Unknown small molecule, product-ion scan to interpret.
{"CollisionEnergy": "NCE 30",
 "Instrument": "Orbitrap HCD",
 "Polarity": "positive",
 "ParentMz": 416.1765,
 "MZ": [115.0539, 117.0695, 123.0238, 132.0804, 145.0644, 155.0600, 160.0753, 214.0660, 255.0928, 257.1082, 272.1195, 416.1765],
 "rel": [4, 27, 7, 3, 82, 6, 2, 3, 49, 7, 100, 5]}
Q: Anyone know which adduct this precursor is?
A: [M+H]+
Q: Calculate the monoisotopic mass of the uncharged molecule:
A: 415.1696
Q: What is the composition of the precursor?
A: C25H23FN3O2+
Q: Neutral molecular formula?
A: C25H22FN3O2
Q: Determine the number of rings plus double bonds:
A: 16
Q: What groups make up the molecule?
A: amide, benzene ring, aryl fluoride
Q: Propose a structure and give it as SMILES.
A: CC(=NNC(=O)C1CC1c1ccccc1)c1cccc(NC(=O)c2ccccc2F)c1
Q: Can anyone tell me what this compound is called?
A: 2-fluoro-N-(3-{N-[(2-phenylcyclopropyl)carbonyl]ethanehydrazonoyl}phenyl)benzamide
